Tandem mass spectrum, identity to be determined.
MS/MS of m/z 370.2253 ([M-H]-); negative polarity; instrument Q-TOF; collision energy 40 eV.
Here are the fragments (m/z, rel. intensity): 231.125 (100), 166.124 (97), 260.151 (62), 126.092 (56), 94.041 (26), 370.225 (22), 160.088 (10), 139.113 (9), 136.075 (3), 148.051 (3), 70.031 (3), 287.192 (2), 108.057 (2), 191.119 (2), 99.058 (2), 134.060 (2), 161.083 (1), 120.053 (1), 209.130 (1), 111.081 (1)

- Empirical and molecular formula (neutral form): C20H29N5O2
- What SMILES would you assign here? O=C(NC1CCCN(c2cccnn2)C1)C1CN(C(=O)C2CCCCC2)C1
- Common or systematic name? 1-cyclohexanecarbonyl-N-[1-(pyridazin-3-yl)piperidin-3-yl]azetidine-3-carboxamide
